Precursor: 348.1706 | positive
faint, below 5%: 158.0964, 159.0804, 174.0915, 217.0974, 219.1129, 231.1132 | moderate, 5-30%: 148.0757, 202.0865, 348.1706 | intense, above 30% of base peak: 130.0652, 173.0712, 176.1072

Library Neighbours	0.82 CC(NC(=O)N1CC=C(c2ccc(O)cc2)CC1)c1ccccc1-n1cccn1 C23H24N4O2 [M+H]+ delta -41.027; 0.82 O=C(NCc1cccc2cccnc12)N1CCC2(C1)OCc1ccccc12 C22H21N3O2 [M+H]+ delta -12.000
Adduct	[M+H]+
Candidate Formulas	C21H21N3O2 (-0.2 ppm), C12H23FN7O2P (-0.5 ppm), C14H26F4NO2P (-1.2 ppm), C14H21N9S (-2.1 ppm), C16H24F3N3S (-2.8 ppm); 24 CHNOPSFCl formulas within 5 ppm
Formula	C21H21N3O2
Fragments	202.0865 C12H12NO2+; 176.1072 C11H14NO+; 173.0712 C10H9N2O+; 148.0757 C9H10NO+; 130.0652 C9H8N+
Groups	urea, benzene ring, indole, pyrrolidine
Smiles	O=C(NCc1cccc2cc[nH]c12)N1CCC2(C1)OCc1ccccc12
Name	N-[(1H-indol-7-yl)methyl]-3H-spiro[2-benzofuran-1,3'-pyrrolidine]-1'-carboxamide
Instrument	Orbitrap ID-X
Collision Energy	NCE 20
